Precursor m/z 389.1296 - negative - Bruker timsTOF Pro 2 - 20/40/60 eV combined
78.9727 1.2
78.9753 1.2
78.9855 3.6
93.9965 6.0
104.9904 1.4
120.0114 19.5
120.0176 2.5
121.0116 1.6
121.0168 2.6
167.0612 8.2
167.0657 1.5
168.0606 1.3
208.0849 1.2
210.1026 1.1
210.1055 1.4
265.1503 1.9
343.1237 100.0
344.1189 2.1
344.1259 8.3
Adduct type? [M+HCOO]-
Best-fit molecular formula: C17H20N4O2S
Give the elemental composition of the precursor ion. C18H21N4O4S-
Annotate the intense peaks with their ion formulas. 343.1237 C17H19N4O2S-; 167.0612 C11H7N2-; 120.0114 C3H6NO2S-; 93.9965 CH4NO2S-; 78.9855 CH3O2S-
Which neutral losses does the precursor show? CH2O2 (formic acid from the adduct) to 343.1237
Output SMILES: C1CC(NS(C)(=O)=O)CCN1c1c(C#N)cnc2c(C)cccc12
